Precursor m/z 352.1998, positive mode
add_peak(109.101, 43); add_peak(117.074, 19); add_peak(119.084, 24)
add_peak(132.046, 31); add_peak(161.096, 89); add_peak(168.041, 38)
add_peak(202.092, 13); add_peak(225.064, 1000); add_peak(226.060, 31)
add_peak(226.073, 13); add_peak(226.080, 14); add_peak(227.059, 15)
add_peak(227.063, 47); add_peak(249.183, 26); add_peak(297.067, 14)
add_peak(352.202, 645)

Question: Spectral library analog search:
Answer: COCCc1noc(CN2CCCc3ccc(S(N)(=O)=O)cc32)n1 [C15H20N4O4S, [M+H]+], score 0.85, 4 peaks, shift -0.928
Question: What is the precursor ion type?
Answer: [M+Na]+
Question: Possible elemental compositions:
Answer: C19H27N3O2 (+0.8 ppm), C17H32NO3P (-4.3 ppm), C13H29F2N3O4 (-6.2 ppm); 19 CHNOPSFCl formulas within 10 ppm
Question: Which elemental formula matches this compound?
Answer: C19H27N3O2
Question: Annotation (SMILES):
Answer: CC(C)C(C)N(C(=O)NCC1CC(=O)Nc2ccccc21)C1CC1
Question: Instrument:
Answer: Bruker timsTOF Pro 2
Question: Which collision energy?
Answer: 40 eV
Question: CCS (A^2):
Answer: 188.6
